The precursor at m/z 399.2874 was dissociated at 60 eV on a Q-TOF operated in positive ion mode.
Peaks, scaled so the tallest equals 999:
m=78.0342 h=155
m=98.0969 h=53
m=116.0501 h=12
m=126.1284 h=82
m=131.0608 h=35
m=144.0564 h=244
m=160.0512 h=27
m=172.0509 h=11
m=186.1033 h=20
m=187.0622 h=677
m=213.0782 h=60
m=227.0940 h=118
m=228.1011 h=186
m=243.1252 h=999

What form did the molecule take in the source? [M+H]+. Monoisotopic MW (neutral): 398.2794. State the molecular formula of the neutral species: C22H34N6O. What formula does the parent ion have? C22H35N6O+. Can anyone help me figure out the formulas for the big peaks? 243.1252 C13H15N4O+, 187.0622 C9H7N4O+, 144.0564 C8H6N3+. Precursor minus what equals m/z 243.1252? C9H20N2. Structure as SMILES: CN(CCC1CCCCN1C)C(=O)Nc1cc(C(C)(C)C)nn1-c1ccccn1.
